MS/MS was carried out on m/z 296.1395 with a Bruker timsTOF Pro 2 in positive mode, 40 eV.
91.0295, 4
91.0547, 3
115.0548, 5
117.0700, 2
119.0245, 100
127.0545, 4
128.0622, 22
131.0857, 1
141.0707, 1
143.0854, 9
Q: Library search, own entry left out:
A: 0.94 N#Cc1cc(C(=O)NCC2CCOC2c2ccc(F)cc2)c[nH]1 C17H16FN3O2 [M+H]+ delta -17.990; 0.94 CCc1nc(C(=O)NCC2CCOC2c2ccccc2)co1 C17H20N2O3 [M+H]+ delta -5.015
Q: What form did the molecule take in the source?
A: [M+H]+
Q: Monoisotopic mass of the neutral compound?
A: 295.1321
Q: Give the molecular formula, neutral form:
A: C17H17N3O2
Q: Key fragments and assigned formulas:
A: 143.0854 C11H11+; 128.0622 C10H8+; 119.0245 C6H3N2O+
Q: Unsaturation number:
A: 11
Q: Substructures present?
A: amide, nitrile, benzene ring
Q: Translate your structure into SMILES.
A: N#Cc1cc(C(=O)NCC2CCOC2c2ccccc2)c[nH]1
